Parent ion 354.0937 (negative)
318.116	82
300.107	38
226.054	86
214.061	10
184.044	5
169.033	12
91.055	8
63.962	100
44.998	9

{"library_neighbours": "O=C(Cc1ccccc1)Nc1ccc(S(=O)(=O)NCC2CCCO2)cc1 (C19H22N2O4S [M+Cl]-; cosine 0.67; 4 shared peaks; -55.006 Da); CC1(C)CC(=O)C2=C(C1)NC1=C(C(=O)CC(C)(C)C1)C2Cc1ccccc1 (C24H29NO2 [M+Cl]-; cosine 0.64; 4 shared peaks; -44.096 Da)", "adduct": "[M+Cl]-", "formula": "C17H21NO3S", "fragments": "318.116 C17H20NO3S-; 300.107 C17H18NO2S-; 226.054 C10H12NO3S-; 184.044 C8H10NO2S-; 169.033 C8H9O2S-; 91.055 C7H7-; 63.962 O2S-", "neutral_losses": "ClH (hydrogen chloride) to 318.116", "rdbe": "8", "smiles": "Cc1cccc(CS(=O)(=O)NCC(O)Cc2ccccc2)c1", "instrument": "Orbitrap ID-X, MSn scans merged into one pseudo-MS2", "collision_energy": "stepped or merged NCE 15/20/40/60"}
